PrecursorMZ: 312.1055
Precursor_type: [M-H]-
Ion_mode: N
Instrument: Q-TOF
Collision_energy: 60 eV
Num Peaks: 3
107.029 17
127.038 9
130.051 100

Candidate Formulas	C15H17F2NO4 (+0.7 ppm), C13H19F4NOS (+1.4 ppm), C10H20FN3O5S (+6.4 ppm), C15H20FNO3S (-6.4 ppm), C13H25ClFNS2 (+8.6 ppm); 40 CHNOPSFCl formulas within 10 ppm
Formula	C15H17F2NO4
Groups	carboxylic acid, amide, benzene ring, morpholine, aryl fluoride
Smiles	c1cc(F)c(F)cc1CCCC(=O)N1CCOC(C(=O)O)C1
Name	4-[4-(3,4-difluorophenyl)butanoyl]morpholine-2-carboxylic acid
